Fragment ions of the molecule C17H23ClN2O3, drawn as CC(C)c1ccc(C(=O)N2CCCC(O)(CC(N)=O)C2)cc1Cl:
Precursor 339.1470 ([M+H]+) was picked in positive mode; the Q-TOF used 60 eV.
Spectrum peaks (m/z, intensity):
m/z;INTENSITY
125.0160;100
181.0428;73
115.0548;44
117.0705;32
138.0237;20
166.0186;18
91.0546;17
153.0473;15
96.0815;8
102.0470;4
103.0541;4
89.0390;4
